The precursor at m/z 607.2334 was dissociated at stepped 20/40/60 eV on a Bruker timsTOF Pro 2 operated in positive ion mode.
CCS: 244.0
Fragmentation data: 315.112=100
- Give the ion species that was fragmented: [2M+Na]+
- Provide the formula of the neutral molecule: C15H17FN2O3
